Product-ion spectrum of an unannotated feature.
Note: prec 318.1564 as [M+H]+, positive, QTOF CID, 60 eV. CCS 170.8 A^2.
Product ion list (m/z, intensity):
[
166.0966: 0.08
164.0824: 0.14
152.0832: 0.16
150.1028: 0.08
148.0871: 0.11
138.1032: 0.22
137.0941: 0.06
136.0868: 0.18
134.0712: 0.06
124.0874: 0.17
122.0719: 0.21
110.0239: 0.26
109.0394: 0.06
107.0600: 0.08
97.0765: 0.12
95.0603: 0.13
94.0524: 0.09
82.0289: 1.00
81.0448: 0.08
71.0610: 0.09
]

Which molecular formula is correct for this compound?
C15H19N5O3
Structure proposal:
Cc1cc(C(=O)N2CCOC(c3ccnc(N(C)C)n3)C2)on1
Name:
N,N-dimethyl-4-[4-(3-methyl-1,2-oxazole-5-carbonyl)morpholin-2-yl]pyrimidin-2-amine
